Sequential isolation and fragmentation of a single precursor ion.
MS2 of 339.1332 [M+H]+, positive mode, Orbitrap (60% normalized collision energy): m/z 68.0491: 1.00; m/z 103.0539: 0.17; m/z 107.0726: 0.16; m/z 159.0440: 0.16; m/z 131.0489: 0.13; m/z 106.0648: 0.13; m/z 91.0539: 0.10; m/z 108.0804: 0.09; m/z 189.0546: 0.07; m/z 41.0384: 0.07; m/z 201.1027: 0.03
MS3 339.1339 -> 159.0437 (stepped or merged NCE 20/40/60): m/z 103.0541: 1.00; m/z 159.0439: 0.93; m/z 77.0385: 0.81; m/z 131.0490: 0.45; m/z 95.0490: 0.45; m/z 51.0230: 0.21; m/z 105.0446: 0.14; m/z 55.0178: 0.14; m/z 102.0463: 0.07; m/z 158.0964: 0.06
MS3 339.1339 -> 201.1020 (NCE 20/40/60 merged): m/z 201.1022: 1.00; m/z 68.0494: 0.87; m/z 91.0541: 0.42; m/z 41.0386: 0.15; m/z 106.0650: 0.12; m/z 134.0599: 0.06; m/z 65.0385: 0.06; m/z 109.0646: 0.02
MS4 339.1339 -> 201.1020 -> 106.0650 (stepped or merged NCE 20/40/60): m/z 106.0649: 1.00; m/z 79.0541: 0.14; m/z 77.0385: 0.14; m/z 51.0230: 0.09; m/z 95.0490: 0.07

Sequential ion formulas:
C19H19N2O4+ -(C9H12N2O2)-> C10H7O2+
C19H19N2O4+ -(C7H6O3)-> C12H13N2O+ -(C5H5NO)-> C7H8N+
Suggest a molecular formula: C19H18N2O4
Structure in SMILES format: C(=O)(NCC#CCOc1ccc2c(c1)OCO2)Nc1ccccc1C
